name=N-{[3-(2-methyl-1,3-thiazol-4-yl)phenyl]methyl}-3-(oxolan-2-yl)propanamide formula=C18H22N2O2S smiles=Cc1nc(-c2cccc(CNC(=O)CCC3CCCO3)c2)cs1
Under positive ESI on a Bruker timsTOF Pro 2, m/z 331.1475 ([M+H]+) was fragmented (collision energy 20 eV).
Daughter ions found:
ProductMz & Intensity \\
127.076 & 100 \\
331.148 & 79 \\
188.053 & 75 \\
205.080 & 42 \\
85.029 & 6 \\
313.137 & 3 \\
Collision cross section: 173.1
